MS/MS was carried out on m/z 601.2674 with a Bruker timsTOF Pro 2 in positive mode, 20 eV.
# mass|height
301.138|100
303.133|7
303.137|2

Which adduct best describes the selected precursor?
[2M+H]+
Monoisotopic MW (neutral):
300.1296
Suggest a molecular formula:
C17H20N2OS
